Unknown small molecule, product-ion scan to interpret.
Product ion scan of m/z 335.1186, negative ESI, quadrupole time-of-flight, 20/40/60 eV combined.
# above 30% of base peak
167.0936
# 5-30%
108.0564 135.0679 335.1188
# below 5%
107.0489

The [M-H]- assignment implies a neutral mass of 335.1186 + 1.0073 = 336.1259 Da.
formula_candidates=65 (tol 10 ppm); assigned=C15H20N4O3S; error=+0.8 ppm; rdbe=8
Fragment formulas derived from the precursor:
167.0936 C7H11N4O-, loss of C8H8O2S
135.0679 C6H7N4-, loss of C9H12O3S
108.0564 C5H6N3-, loss of C10H13NO3S
Substructure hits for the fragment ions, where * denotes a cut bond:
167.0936 *N1CC(OC)C(c2c[nH]nn2)C1
135.0679 *C1CN(*)CC1c1c[nH]nn1
Annotation: COC1CN(S(=O)(=O)Cc2ccc(C)cc2)CC1c1c[nH]nn1, C15H20N4O3S
